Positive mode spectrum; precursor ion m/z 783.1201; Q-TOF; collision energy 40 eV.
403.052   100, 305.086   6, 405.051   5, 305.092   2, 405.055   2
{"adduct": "[2M+Na]+", "formula": "C17H14F2N2O4S", "rdbe": "11", "smiles": "c1cc(N(CCC#N)S(=O)(=O)c2cc(C(=O)O)cc(F)c2C)ccc1F"}
